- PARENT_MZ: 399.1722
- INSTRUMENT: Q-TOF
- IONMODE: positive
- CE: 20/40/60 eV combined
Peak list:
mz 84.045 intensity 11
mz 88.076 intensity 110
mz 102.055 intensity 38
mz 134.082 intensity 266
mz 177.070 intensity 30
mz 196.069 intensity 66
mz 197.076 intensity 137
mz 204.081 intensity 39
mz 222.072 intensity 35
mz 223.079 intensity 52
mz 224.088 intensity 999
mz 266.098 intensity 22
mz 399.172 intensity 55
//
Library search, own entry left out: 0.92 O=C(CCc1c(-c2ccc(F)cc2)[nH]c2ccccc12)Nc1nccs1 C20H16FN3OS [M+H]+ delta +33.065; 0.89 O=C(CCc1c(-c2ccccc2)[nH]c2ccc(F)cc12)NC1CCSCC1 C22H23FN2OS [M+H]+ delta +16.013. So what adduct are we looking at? [M+H]+. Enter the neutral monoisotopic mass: 398.1642. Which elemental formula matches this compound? C22H23FN2O4. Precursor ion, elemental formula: C22H24FN2O4+. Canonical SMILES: COCC(C)(NC(=O)CCc1c(-c2ccc(F)cc2)[nH]c2ccccc12)C(=O)O.
